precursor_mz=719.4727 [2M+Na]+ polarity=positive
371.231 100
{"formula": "C20H32N2O3", "fragments": "371.231 C20H32N2NaO3+", "instrument": "Bruker timsTOF Pro 2", "collision_energy": "20 eV", "ccs": "267.9"}
